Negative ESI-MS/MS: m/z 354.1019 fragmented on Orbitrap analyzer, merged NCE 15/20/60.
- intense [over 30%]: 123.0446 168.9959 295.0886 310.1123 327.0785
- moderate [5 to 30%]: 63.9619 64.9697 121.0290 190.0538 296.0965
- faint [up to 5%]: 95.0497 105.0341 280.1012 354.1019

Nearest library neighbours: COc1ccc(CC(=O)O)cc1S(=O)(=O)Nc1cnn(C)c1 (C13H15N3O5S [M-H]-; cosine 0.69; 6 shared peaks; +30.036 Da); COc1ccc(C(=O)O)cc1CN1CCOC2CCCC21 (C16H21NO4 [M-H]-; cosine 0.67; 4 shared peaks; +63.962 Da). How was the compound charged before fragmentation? [M-H]-. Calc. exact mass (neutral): 355.1090. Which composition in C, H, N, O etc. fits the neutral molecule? C16H21NO6S. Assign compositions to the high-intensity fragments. 327.0785 C14H17NO6S-, 310.1123 C15H20NO4S-, 295.0886 C14H17NO4S-, 190.0538 C7H12NO3S-, 168.9959 C7H5O3S-, 123.0446 C7H7O2-, 121.0290 C7H5O2-, 64.9697 HO2S-. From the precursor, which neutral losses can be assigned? CO2 (carbon dioxide) to 310.1123. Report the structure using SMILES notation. COc1ccc(CC(=O)O)cc1S(=O)(=O)N1CCC2(CCO2)CC1.
